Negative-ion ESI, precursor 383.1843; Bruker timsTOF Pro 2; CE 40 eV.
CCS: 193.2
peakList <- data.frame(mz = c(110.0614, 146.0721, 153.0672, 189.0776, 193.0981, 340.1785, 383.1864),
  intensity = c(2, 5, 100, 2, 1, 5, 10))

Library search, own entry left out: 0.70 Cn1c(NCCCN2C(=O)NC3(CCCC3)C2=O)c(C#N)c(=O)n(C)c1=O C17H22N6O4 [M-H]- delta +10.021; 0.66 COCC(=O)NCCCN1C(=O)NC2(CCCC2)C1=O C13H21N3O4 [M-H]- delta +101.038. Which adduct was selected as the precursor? [M-H]-. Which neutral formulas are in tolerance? C19H24N6O3 (+1.5 ppm), C11H25F5N6O3 (+1.9 ppm), C12H29FN8OS2 (+6.8 ppm), C17H31F3N2S2 (+9.1 ppm); 76 CHNOPSFCl formulas within 10 ppm. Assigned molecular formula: C19H24N6O3. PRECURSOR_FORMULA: C19H23N6O3-. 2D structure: N(CCCN1C(=O)NC2(CCCC2)C1=O)C(=O)c1cnc2c(c1)c(C)nn2C.
